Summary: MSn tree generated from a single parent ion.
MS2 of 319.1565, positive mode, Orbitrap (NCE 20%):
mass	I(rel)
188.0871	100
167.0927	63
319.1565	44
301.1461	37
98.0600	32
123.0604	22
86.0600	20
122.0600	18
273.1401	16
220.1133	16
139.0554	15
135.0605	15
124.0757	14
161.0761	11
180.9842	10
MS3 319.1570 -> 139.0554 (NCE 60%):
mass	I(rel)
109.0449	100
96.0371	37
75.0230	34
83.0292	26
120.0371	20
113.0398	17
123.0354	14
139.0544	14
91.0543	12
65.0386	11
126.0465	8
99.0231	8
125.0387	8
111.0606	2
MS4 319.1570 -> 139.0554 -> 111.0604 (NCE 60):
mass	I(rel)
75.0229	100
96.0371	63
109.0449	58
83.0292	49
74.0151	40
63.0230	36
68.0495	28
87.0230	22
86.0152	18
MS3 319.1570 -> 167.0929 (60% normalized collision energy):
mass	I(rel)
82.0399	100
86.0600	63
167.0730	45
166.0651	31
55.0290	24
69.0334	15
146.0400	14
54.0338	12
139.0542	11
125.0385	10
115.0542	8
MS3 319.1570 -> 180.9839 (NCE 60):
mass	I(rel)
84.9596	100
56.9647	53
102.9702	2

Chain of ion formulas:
C16H20FN4O2+ -(C8H12N4O)-> C8H8FO+ -(CO)-> C7H8F+
C16H20FN4O2+ -(C9H9FO)-> C7H11N4O+
Adduct	[M+H]+
Formula	C16H19FN4O2
Smiles	Cc1cc(F)ccc1C(O)Cn1cc(CN2CCCC2=O)nn1
